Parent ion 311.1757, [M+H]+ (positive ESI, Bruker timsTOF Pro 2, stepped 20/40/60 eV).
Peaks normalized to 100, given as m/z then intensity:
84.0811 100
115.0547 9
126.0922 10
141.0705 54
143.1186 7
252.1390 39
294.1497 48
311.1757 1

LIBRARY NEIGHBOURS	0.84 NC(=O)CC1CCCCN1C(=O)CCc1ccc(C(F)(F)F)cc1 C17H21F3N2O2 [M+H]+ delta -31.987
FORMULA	C19H22N2O2
FRAGMENTS	294.1497 C19H20NO2+; 252.1390 C17H18NO+; 143.1186 C7H15N2O+; 141.0705 C11H9+; 126.0922 C7H12NO+; 84.0811 C5H10N+
GROUPS	amide; benzene ring; piperidine
SMILES	NC(=O)CC1CCCCN1C(=O)Cc1cccc2ccccc12
